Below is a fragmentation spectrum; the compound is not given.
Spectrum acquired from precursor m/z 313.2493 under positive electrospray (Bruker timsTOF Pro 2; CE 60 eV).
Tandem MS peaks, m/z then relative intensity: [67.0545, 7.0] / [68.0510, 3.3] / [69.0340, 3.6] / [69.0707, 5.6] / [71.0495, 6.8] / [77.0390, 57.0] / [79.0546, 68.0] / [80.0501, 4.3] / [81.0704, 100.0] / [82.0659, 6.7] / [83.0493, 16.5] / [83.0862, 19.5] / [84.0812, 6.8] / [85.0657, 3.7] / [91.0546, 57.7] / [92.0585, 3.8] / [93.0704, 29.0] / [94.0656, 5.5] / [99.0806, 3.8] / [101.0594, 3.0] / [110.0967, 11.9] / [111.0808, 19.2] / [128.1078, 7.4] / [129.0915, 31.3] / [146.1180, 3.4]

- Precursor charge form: [M+H]+
- What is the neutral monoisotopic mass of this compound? 312.2413
- The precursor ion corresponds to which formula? C17H33N2O3+
- Main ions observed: 129.0915 C7H13O2+; 91.0546 C7H7+; 81.0704 C6H9+; 79.0546 C6H7+; 77.0390 C6H5+
- Fragment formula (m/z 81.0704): C6H9+
- Precursor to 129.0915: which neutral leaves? C10H20N2O
- Formula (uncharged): C17H32N2O3
- Hydrogen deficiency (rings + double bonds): 3
- What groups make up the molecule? alcohol; urea
- Connectivity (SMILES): CCC1(CNC(=O)NCC2(CO)CCOCC2)CCCCC1
